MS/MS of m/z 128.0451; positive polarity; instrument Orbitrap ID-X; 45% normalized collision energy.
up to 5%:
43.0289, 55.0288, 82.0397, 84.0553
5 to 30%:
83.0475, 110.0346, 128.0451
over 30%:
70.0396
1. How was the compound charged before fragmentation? [M+H]+
2. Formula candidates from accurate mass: C4H5N3O2 (-2.8 ppm)
3. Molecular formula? C4H5N3O2
4. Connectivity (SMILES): O=C(O)Cn1cnnc1
